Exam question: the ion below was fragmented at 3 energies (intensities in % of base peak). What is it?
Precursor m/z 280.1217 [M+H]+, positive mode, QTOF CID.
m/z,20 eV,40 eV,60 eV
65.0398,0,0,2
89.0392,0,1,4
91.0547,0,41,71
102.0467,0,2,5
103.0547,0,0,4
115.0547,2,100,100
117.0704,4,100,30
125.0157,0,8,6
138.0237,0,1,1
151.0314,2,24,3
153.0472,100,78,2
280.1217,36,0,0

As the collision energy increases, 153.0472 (C9H10Cl+) gives way to 115.0547 (C9H7+) as the dominant ion.
FRAGMENTS	153.0472 C9H10Cl+; 151.0314 C9H8Cl+; 117.0704 C9H9+; 115.0547 C9H7+; 91.0547 C7H7+
FORMULA	C14H18ClN3O
NAME	N-[(2-chloro-6-ethylphenyl)methyl]-5-(propan-2-yl)-1,3,4-oxadiazol-2-amine
SMILES	CCc1cccc(Cl)c1CNc1nnc(C(C)C)o1
